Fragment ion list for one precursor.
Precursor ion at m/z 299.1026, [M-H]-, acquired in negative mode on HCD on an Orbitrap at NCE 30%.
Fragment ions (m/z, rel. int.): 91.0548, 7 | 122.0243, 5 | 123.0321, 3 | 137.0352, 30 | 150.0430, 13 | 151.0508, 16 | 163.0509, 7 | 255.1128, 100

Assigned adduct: [M-H]-. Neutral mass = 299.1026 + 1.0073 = 300.1099 Da.
Exam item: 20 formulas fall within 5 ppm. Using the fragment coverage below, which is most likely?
C12H20F3O3P -1.1 ppm, 59%
C8H20N4O6S -1.6 ppm, 55%
C13H20ClF3O2 -1.7 ppm, 55%
C16H16N2O4 -3.8 ppm, 100%
C8H18ClFN6O3 -4.7 ppm, 64%
Going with C16H16N2O4 here - most fragments fit it, -3.8 ppm off, RDBE 10.
Candidate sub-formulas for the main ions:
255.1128 C15H15N2O2-, loss of carbon dioxide (CO2)
163.0509 C8H7N2O2-, loss of C8H8O2
151.0508 C7H7N2O2-, loss of C9H8O2
150.0430 C7H6N2O2-, loss of C9H9O2
137.0352 C6H5N2O2-, loss of C10H10O2
122.0243 C6H4NO2-, loss of C10H11NO2
91.0548 C7H7-, loss of C9H8N2O4
Product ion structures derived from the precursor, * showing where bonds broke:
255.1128 *c1cc([N+](=O)[O-])ccc1NCCCc1ccccc1
163.0509 *CCNc1ccc([N+](=O)[O-])cc1*
151.0508 *CNc1ccc([N+](=O)[O-])cc1*
150.0430 *CNc1ccc([N+](=O)[O-])cc1*
Pretty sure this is NPPB, C16H16N2O4, SMILES O=C(O)c1cc([N+](=O)[O-])ccc1NCCCc1ccccc1.
